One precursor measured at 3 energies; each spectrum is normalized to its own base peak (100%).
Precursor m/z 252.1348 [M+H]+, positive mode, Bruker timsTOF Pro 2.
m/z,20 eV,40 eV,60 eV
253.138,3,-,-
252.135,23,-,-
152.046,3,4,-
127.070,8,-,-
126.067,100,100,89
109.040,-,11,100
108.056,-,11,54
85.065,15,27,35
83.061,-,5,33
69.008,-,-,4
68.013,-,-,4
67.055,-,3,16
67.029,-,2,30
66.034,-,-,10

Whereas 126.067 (C5H8N3O+) is the most intense fragment under gentle conditions, 109.040 (C5H5N2O+) prevails under harsh ones.
Which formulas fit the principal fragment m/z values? 126.067 C5H8N3O+; 109.040 C5H5N2O+; 108.056 C5H6N3+; 85.065 C5H9O+; 83.061 C4H7N2+; 67.055 C5H7+; 67.029 C3H3N2+
Candidate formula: C12H17N3O3
Suggested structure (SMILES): Cc1cc(NC(=O)CC2CCCCO2)nc(=O)[nH]1
